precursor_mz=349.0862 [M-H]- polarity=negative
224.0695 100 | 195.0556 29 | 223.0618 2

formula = C19H15ClN4O
precursor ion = C19H14ClN4O-
fragments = 224.0695 C12H8N4O-, 195.0556 C12H7N2O-
smiles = Nc1n[nH]c2cc(-c3ccc(=O)n(Cc4cccc(Cl)c4)c3)ccc12
instrument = Orbitrap ID-X
collision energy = NCE 45%
